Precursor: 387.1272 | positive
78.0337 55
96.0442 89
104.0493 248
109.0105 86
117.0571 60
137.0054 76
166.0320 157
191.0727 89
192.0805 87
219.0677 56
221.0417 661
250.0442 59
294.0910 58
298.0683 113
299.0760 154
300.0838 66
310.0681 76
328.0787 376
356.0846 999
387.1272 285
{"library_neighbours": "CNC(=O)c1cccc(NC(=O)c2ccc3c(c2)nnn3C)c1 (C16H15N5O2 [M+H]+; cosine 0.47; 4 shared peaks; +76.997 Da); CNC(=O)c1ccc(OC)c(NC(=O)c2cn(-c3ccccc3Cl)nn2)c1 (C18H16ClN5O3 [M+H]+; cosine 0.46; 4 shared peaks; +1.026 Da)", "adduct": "[M+H]+", "neutral_mass": "386.1201", "candidate_formulas": "C22H18N4OS (-0.5 ppm), C8H19ClF4N8O3 (-1.4 ppm), C18H21ClF2N2O3 (-2.5 ppm); 76 CHNOPSFCl formulas within 5 ppm", "formula": "C22H18N4OS", "neutral_losses": "CH5N (methylamine) to 356.0846", "class": "Thioethers / Aryl thioethers", "smiles": "CNC(=O)c1ccccc1Sc1ccc2c(C=Cc3ccccn3)n[nH]c2c1", "name": "Axitinib", "instrument": "Orbitrap ID-X, MSn scans merged into one pseudo-MS2", "collision_energy": "stepped or merged NCE 20/30/40/60"}
